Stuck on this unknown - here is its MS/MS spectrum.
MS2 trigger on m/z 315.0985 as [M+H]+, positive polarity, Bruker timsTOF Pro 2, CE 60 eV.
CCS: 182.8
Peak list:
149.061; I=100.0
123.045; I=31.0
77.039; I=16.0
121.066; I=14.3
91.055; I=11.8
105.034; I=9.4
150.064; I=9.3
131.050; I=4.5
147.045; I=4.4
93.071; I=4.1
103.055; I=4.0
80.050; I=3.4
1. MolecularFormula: C16H14N2O5
2. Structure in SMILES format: O=C(NCc1ccc2c(c1)OCCO2)c1ccc(C(=O)O)nc1
